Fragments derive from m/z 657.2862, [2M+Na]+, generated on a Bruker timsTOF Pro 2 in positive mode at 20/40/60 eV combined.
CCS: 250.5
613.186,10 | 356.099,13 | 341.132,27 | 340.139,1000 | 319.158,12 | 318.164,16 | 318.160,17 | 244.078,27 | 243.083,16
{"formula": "C15H19N5O3"}
